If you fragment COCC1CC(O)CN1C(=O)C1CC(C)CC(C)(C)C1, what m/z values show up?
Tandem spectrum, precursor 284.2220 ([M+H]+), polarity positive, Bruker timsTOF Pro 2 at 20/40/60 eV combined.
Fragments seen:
(69.071 3), (82.066 6), (83.087 8), (100.077 11), (114.092 7), (125.133 21), (130.087 3), (132.103 63), (252.197 33), (284.222 100)
Collision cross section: 171.9
